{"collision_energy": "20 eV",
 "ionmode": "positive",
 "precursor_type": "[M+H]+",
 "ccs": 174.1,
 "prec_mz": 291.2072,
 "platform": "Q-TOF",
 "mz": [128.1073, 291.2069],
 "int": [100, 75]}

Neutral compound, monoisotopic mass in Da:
290.1994
Suggest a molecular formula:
C17H26N2O2
Any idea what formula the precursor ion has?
C17H27N2O2+
Functional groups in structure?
amide, tertiary amine, benzene ring, morpholine
Structure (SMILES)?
CC1CN(CCC(=O)NC(C)c2ccccc2)CC(C)O1
